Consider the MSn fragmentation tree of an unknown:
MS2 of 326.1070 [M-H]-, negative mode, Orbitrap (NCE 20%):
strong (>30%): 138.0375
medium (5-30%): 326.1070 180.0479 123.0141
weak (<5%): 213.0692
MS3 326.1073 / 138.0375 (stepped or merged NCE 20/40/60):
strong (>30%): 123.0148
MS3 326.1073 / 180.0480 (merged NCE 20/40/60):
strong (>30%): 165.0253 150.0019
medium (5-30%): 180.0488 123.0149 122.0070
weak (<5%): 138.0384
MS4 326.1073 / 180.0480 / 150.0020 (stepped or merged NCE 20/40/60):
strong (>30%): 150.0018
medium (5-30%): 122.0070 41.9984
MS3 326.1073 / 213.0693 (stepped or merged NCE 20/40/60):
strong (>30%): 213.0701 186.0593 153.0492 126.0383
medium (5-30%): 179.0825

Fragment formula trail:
C16H16N5OS-, minus C9H8N4O gives C7H8NS-
C16H16N5OS-, minus C7H6N4 gives C9H10NOS-, minus C2H6 gives C7H4NOS-
{"formula": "C16H17N5OS", "name": "3-({IMIDAZO[1,2-A]PYRAZIN-3-YL}AMINO)-N-[4-(METHYLSULFANYL)PHENYL]PROPANAMIDE", "smiles": "n1ccn2c(NCCC(=O)Nc3ccc(SC)cc3)cnc2c1"}
